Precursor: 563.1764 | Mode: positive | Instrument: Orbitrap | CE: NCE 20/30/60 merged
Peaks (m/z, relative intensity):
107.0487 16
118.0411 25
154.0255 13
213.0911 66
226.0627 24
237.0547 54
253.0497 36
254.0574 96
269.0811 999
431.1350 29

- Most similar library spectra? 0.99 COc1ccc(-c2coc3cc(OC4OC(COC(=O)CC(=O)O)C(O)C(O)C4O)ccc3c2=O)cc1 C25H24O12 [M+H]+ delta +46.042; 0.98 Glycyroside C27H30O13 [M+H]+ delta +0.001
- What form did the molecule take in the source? [M+H]+
- Which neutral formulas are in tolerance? C27H30O13 (+0.9 ppm), C32H24ClFN6O (+1.3 ppm), C28H26N4O9 (-1.5 ppm), C22H35F4N2O4PS2 (-3.7 ppm); 343 CHNOPSFCl formulas within 5 ppm
- What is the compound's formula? C27H30O13
- Biosynthetic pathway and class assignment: Shikimates and Phenylpropanoids / Isoflavonoids / Isoflavones
- Substructure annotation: alcohol, methoxy, glycoside, benzene ring
- Compound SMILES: COc1ccc(-c2coc3cc(OC4OC(COC5OCC(O)(CO)C5O)C(O)C(O)C4O)ccc3c2=O)cc1
- What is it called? 4'-Methoxy-7-[6-O-D-apio-beta-D-furanosyl-beta-D-glucopyranosyloxy]isoflavone
- Reported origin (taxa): Glycosmis pentaphylla
